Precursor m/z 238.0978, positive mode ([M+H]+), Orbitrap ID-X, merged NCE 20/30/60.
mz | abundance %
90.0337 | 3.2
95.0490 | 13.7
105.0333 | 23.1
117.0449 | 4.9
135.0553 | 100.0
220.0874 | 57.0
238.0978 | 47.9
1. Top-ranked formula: C14H11N3O
2. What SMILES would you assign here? O=C(Nc1cc2cc[nH]c2cn1)c1ccccc1
3. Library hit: OAC1
